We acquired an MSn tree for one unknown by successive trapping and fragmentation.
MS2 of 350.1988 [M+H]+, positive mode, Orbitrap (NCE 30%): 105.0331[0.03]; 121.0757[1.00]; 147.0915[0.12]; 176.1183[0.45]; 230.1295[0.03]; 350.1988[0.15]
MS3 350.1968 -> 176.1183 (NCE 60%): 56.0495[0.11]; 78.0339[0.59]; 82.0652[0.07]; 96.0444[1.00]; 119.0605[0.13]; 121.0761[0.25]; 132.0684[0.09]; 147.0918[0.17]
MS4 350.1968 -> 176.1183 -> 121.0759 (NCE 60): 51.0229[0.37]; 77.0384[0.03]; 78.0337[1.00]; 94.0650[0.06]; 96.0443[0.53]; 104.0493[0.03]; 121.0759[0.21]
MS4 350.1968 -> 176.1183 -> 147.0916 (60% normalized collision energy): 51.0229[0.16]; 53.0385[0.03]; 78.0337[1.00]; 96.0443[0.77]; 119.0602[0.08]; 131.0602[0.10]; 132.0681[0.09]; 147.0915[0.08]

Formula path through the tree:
C20H24N5O+ -(C10H10N2O)-> C10H14N3+ -(C3H5N)-> C7H9N2+
C20H24N5O+ -(C10H10N2O)-> C10H14N3+ -(CH3N)-> C9H11N2+
FORMULA	C20H23N5O
SMILES	O=C(CN1CCN(c2ccccn2)CC1)N1N=CCC1c1ccccc1
